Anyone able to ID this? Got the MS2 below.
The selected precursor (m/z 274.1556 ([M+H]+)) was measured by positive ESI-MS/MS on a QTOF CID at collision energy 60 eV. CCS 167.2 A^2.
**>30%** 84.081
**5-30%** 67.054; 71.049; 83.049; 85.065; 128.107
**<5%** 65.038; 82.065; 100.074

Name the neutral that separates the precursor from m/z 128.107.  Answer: C8H6N2O. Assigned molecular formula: C15H19N3O2. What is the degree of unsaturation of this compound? 8. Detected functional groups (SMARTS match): tertiary amine, benzene ring. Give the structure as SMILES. n1nc(-c2ccccc2)oc1CN(C)CC1CCCO1. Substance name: methyl[(oxolan-2-yl)methyl][(5-phenyl-1,3,4-oxadiazol-2-yl)methyl]amine.
